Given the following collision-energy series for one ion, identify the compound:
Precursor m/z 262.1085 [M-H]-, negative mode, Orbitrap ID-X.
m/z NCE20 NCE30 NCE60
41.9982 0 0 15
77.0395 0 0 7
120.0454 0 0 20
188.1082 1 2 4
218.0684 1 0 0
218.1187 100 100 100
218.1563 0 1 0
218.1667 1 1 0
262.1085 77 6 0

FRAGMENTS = 218.1187 C13H16NO2-; 120.0454 C7H6NO-; 41.9982 CNO-
FORMULA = C14H17NO4
NAME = 4-[(2,2-dimethyloxolan-3-yl)carbamoyl]benzoic acid
SMILES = CC1(C)OCCC1NC(=O)c1ccc(C(=O)O)cc1
